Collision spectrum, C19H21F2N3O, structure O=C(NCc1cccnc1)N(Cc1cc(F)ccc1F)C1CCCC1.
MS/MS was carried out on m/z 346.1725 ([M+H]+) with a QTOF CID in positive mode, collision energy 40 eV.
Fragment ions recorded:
135.0561 100
127.0361 13
93.0577 8
